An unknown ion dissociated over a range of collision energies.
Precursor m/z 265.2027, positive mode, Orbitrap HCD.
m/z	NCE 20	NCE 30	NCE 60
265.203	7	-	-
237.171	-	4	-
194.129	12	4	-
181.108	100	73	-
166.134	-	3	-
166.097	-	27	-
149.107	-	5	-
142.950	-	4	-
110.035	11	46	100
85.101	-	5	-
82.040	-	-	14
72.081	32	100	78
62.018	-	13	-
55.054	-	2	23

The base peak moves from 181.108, C8H13N4O+, at the lowest energy to 110.035, C4H4N3O+, at the highest.
- Precursor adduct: [M+H]+
- Neutral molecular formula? C14H24N4O
- SMILES: CC(C)CC(C)n1nccc1NC(=O)N1CC(C)C1
